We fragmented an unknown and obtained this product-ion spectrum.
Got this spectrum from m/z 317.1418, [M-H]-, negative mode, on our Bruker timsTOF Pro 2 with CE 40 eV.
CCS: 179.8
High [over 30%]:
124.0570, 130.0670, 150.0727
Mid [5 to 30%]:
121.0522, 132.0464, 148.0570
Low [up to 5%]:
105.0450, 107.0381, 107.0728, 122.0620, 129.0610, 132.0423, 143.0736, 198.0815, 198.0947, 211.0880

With [M-H]- as the ion type, we get M = 317.1418 + 1.0073 = 318.1491.
Elemental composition C16H19FN4O2 (-0.4 ppm, RDBE 9), picked from 38 formulas within 10 ppm.
Peak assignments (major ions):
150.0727 C9H9FN-, loss of C7H9N3O2
148.0570 C9H7FN-, loss of C7H11N3O2
124.0570 C7H7FN-, loss of C9H11N3O2
121.0522 C5H5N4-, loss of C11H13FO2
Fragment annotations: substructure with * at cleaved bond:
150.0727 *CCN(*)c1cc(C)ccc1F
148.0570 *CCN(*)c1cc(C)ccc1F
124.0570 *N(*)c1cc(C)ccc1F
Structure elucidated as Cc1ccc(F)c(N2CCCC(n3cc(CCO)nn3)C2=O)c1; its formula is C16H19FN4O2.
